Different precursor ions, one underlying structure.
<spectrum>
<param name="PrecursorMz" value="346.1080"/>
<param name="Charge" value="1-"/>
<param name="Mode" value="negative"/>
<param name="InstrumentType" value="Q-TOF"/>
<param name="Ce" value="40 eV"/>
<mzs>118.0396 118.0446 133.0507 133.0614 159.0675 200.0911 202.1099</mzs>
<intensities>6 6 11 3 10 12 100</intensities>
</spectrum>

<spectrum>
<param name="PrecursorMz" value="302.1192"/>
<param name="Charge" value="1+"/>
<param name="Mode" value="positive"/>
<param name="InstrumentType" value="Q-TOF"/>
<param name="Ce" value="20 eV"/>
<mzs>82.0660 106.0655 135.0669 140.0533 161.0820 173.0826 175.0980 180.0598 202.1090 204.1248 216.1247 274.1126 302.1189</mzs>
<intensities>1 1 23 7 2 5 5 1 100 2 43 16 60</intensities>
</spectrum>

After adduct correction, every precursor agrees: 301.1098 from 346.1080 as [M+HCOO]-; 301.1119 from 302.1192 as [M+H]+.
1. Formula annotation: C13H15N7S
2. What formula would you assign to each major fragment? from the [M+HCOO]- precursor, 202.1099 C10H12N5-; 159.0675 C8H7N4-; 133.0507 C6H5N4-; 118.0396 C6H4N3-
3. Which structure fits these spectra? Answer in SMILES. c1cn2nc(NC3CCN(Cc4csnn4)C3)ccc2n1
